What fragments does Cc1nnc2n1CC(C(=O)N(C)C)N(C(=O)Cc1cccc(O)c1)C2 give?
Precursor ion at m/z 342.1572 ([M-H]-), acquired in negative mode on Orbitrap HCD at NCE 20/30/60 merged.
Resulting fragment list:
82.040 50 C3H4N3-
93.034 23 C6H5O-
95.048 202 C4H5N3-
96.056 22 C4H6N3-
102.034 31 C7H4N-
107.050 274 C7H7O-
109.051 50 C4H5N4-
118.029 21 C7H4NO-
122.036 24 C5H4N3O-
133.029 68 C8H5O2-
135.067 107 C6H7N4-
137.046 51 C5H5N4O-
159.045 23 C10H7O2-
163.062 81 C7H7N4O-
202.050 167 C11H8NO3-
208.120 999 C9H14N5O-
247.108 461 C13H15N2O3-
297.099 179 C15H13N4O3-
342.157 138 C17H20N5O3-
